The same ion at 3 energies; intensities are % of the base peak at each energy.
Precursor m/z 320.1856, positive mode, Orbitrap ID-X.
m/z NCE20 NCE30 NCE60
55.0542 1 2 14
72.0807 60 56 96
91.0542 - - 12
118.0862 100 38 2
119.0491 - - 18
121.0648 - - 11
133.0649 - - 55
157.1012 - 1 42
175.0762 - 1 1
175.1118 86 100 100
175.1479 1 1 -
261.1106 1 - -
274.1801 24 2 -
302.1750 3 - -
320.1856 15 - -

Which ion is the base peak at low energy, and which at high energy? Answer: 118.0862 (C5H12NO2+) and 175.1118 (C12H15O+), respectively.
adduct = [M+H]+
formula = C18H25NO4
class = Organic acids and derivatives > Carboxylic acids and derivatives
smiles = CC(C)C(NC(=O)Cc1ccc2c(c1)CCC(C)(C)O2)C(=O)O
